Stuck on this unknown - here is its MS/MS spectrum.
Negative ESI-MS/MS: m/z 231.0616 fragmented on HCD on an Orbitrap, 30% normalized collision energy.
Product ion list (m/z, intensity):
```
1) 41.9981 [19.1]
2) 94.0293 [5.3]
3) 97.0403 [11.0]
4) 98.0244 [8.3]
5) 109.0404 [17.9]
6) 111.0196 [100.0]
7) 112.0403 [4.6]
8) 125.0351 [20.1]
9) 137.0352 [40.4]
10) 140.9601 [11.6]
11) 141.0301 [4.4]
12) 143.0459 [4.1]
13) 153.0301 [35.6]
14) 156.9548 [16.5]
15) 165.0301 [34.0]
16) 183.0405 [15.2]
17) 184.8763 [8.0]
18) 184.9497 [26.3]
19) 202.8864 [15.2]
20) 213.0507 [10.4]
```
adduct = [M-H]-
formula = C8H12N2O6
name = kifunensine
smiles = OC1C(O)C(CO)N2C(=O)C(=O)NC2C1O
